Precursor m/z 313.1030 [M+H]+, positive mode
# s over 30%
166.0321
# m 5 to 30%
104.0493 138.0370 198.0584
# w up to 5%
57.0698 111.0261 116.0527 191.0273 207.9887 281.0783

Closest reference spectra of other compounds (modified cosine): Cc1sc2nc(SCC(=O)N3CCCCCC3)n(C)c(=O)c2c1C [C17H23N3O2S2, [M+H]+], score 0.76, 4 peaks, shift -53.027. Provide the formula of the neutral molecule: C14H20N2O2S2. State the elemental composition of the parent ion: C14H21N2O2S2+. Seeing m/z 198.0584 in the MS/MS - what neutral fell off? C5H9NS. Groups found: ester, methoxy, thiophene. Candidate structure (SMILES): CCCCNC(=S)Nc1sc2c(c1C(=O)OC)CCC2. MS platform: Orbitrap ID-X. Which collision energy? NCE 15/20/60 merged.
